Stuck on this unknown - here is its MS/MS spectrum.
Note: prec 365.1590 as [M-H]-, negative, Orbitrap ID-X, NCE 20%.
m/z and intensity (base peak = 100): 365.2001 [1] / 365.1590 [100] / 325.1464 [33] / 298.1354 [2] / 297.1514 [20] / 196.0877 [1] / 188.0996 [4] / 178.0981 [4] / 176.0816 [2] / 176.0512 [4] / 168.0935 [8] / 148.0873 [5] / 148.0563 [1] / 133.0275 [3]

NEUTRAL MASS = 366.1667
PRECURSOR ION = C18H20F3N4O-
FRAGMENTS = 325.1464 C18H18FN4O-, 297.1514 C17H18FN4-, 176.0512 C10H7FNO-, 168.0935 C8H11FN3-, 148.0873 C8H10N3-
FORMULA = C18H21F3N4O
RDBE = 9
GROUPS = urea; benzene ring; pyrazole; aryl fluoride
SMILES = C(=O)(Nc1cnn(CC(C)C)c1C(F)F)N1CCc2cc(F)ccc2C1
